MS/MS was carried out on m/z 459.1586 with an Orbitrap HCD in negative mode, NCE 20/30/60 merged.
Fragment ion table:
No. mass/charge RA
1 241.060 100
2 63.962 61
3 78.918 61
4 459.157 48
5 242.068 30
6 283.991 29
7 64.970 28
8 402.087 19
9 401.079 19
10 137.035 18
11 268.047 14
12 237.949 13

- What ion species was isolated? [M-H]-
- Formula: C23H28N2O6S
- Groups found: amide, benzene ring
- In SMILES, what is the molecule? CCOc1cc(NC(=O)c2ccccc2)c(OCC)cc1NC(=O)CC1CCS(=O)(=O)C1
